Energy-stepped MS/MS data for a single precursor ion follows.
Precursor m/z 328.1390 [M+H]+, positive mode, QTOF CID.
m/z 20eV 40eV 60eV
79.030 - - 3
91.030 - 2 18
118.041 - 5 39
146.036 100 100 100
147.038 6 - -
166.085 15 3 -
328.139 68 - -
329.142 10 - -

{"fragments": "166.085 C7H11F3N+; 146.036 C7H4N3O+", "formula": "C14H16F3N5O", "smiles": "O=C(NC1CCN(CC(F)(F)F)CC1)c1cnn2ccncc12", "name": "N-[1-(2,2,2-trifluoroethyl)piperidin-4-yl]pyrazolo[1,5-a]pyrazine-3-carboxamide"}
